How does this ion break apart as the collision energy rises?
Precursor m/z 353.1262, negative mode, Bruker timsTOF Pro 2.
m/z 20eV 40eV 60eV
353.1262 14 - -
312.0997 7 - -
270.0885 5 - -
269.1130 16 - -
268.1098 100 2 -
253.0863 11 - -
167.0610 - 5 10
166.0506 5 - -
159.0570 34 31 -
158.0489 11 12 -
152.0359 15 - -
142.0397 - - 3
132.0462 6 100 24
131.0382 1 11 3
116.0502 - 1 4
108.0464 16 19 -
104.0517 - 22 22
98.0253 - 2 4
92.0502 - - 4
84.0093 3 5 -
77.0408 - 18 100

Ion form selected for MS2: [M-H]-
MS2 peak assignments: 167.0610 C11H7N2-; 159.0570 C9H7N2O-; 158.0489 C9H6N2O-; 152.0359 C7H6NO3-; 77.0408 C6H5-
Predicted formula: C18H18N4O4
What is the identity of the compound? 3-methyl-N-[(3S,4S)-4-[(1-phenyl-1H-pyrazol-4-yl)oxy]oxolan-3-yl]-1,2-oxazole-4-carboxamide
Please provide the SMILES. C1(Oc2cnn(-c3ccccc3)c2)COCC1NC(=O)c1conc1C
